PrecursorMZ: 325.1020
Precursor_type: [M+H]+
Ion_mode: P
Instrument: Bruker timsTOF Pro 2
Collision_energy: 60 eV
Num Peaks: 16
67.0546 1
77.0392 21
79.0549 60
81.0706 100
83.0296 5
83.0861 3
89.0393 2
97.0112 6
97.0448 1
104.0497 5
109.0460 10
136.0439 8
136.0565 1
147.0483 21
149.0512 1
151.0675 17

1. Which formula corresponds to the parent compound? C15H17FN2O3S
2. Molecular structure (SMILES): Cc1ccc(F)c(-c2noc(CC3CCCS(=O)(=O)C3)n2)c1
3. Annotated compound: 3-{[3-(2-fluoro-5-methylphenyl)-1,2,4-oxadiazol-5-yl]methyl}-1lambda6-thiane-1,1-dione
